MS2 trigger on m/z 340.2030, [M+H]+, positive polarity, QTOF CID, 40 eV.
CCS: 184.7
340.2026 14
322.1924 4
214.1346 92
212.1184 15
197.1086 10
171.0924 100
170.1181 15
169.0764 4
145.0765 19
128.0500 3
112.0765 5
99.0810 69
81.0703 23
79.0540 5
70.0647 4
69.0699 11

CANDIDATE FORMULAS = C19H30ClNO2 (-2.3 ppm), C20H25N3O2 (+3.1 ppm), C17H29N3O2S (-6.9 ppm), C17H26F5N (-8.3 ppm); 27 CHNOPSFCl formulas within 10 ppm
FORMULA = C20H25N3O2
FRAGMENTS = 214.1346 C13H16N3+, 171.0924 C11H11N2+, 145.0765 C9H9N2+, 99.0810 C6H11O+, 81.0703 C6H9+
SMILES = CC1COCCC1C(=O)N1CCN(c2ccc3ccccc3n2)CC1
NAME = 2-[4-(3-methyloxane-4-carbonyl)piperazin-1-yl]quinoline
